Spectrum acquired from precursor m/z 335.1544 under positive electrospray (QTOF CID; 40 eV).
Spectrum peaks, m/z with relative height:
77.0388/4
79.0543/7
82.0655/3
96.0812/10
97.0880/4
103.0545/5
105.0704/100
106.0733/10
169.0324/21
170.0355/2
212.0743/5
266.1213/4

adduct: [M+H]+
formula: C16H22N4O2S
fragments: 266.1213 C14H20NO2S+, 212.0743 C10H14NO2S+, 169.0324 C8H9O2S+, 105.0704 C8H9+, 103.0545 C8H7+, 96.0812 C6H10N+, 79.0543 C6H7+, 77.0388 C6H5+
rdbe: 8
smiles: Cc1ccc(S(=O)(=O)N2CCCC(Cn3cncn3)C2)c(C)c1
name: 1-(2,4-dimethylbenzenesulfonyl)-3-[(1H-1,2,4-triazol-1-yl)methyl]piperidine
